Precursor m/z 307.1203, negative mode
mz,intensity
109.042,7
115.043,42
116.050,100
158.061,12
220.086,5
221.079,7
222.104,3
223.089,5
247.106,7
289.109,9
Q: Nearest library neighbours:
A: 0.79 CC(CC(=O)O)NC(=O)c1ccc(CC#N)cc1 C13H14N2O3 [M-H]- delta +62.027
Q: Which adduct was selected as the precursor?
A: [M-H]-
Q: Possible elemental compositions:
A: C17H16N4O2 (+0.8 ppm), C17H24OS2 (+2.3 ppm), C12H17ClN8 (+3.6 ppm), C11H21ClN4O4 (+7.9 ppm); 35 CHNOPSFCl formulas within 10 ppm
Q: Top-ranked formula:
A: C17H16N4O2
Q: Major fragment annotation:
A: 158.061 C10H8NO-; 116.050 C8H6N-; 115.043 C8H5N-
Q: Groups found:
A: amide; benzene ring; indole; pyrimidine
Q: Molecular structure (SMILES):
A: Cn1cnc2c(c1=O)CCN(C(=O)c1cc3ccccc3[nH]1)C2
Q: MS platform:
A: Bruker timsTOF Pro 2
Q: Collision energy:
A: 40 eV
Q: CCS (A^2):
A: 179.0
